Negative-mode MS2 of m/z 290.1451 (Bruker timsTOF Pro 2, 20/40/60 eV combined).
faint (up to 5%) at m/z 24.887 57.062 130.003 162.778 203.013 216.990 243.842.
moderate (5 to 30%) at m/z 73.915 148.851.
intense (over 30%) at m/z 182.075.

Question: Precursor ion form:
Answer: [M-H]-
Question: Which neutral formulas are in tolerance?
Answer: C14H21N5S (+2.1 ppm), C6H17F4N9 (-6.6 ppm), C16H22ClN3 (+7.4 ppm), C16H19F2N3 (-8.0 ppm), C14H18FN5O (+9.7 ppm); 16 CHNOPSFCl formulas within 10 ppm
Question: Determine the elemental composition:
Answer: C14H21N5S
Question: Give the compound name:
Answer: 3-cyclohexyl-N-[(4,5-dimethyl-1H-imidazol-2-yl)methyl]-1,2,4-thiadiazol-5-amine
Question: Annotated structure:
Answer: Cc1nc(CNc2nc(C3CCCCC3)ns2)[nH]c1C
